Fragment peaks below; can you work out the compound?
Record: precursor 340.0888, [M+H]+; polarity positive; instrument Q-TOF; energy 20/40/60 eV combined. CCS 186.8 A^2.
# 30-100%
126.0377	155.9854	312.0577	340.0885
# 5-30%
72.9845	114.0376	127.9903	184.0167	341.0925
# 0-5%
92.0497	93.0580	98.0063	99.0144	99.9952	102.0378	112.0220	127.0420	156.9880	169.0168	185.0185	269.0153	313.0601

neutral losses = C2H4 (ethylene) to 312.0577
formula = C15H18ClN3O2S
smiles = CCOc1ncc(C(=O)N(C)Cc2cnc(CC)s2)cc1Cl
name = 5-chloro-6-ethoxy-N-[(2-ethyl-1,3-thiazol-5-yl)methyl]-N-methylpyridine-3-carboxamide
